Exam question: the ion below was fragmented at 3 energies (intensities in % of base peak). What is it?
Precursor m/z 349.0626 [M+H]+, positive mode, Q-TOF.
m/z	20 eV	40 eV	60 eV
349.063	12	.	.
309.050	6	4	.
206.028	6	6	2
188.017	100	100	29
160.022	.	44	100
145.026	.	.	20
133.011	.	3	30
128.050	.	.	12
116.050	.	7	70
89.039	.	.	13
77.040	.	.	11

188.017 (C10H6NOS+) is most intense at low collision energy but is overtaken by 160.022 (C9H6NS+) at high collision energy.
1. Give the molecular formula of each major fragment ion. 188.017 C10H6NOS+, 160.022 C9H6NS+, 145.026 C7H4F3+
2. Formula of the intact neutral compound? C17H11F3N2OS
3. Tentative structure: O=C(Nc1ccccc1C(F)(F)F)c1csc(-c2ccccc2)n1
